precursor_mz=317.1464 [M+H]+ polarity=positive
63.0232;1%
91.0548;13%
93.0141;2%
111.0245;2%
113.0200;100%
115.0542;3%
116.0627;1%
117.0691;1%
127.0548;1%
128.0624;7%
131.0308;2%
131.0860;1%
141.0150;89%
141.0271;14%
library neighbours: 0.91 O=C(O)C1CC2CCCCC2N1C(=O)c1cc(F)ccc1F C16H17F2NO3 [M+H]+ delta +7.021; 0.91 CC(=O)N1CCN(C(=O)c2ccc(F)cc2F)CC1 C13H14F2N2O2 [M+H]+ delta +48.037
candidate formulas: C18H18F2N2O (+1.3 ppm), C11H25ClN2O6 (-3.1 ppm), C14H24ClF3O2 (-8.1 ppm); 41 CHNOPSFCl formulas within 10 ppm
formula: C18H18F2N2O
fragments: 141.0150 C7H3F2O+, 113.0200 C6H3F2+, 91.0548 C7H7+
diagnostic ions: 91.0548 = benzyl/tropylium
rdbe: 10
smiles: NCC1CN(C(=O)c2cc(F)ccc2F)CC1c1ccccc1
instrument: Bruker timsTOF Pro 2
collision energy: 60 eV
ccs: 176.1
